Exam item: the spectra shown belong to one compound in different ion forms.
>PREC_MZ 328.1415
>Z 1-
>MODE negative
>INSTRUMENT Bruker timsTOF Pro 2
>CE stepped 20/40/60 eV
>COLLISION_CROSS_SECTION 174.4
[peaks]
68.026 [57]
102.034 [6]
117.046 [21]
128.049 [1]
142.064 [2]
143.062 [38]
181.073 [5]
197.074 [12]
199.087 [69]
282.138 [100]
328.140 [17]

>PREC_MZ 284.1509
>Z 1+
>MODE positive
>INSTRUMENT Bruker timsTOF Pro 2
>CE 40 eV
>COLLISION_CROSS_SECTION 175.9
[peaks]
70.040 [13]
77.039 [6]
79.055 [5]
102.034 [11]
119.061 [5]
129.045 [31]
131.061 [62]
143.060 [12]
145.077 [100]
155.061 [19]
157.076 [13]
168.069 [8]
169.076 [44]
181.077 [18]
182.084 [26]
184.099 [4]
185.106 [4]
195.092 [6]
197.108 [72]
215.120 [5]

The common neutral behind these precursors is 283.1433 from 328.1415 as [M+HCOO]-, 283.1436 from 284.1509 as [M+H]+.
Top-ranked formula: C15H17N5O. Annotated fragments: from the [M+HCOO]- precursor, 282.138 C15H16N5O-; 199.087 C12H11N2O-; 143.062 C9H7N2-; 117.046 C7H5N2-; 68.026 C2H2N3-. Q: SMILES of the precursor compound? n1nccn1CC1(O)CCCN(c2ccc(C#N)cc2)C1.
